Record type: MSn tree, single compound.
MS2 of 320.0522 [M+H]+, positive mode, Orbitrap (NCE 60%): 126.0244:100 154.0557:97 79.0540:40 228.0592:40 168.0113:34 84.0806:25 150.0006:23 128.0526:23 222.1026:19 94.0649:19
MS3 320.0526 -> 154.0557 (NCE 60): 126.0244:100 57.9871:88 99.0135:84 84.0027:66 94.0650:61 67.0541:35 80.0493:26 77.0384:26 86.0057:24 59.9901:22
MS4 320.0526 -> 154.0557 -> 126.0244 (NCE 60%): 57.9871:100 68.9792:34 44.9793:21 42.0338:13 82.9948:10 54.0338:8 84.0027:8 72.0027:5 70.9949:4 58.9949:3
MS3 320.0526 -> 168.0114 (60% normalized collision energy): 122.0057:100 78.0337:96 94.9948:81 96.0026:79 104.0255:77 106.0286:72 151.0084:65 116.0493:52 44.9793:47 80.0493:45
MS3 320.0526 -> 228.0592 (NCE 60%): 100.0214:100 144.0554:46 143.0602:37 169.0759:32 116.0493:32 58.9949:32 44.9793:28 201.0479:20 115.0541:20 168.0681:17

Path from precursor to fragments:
C14H14N3O2S2+ -(C7H4NO2S)-> C7H10N2S+ -(C2H4)-> C5H6N2S+
C14H14N3O2S2+ -(C7H8N2S)-> C7H6NO2S+
C14H14N3O2S2+ -(C2H4O2S)-> C12H10N3S+
Proposed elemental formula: C14H13N3O2S2
Structure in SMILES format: O=S1(=O)N=C(Nc2nc3c(s2)CCCC3)c2ccccc21
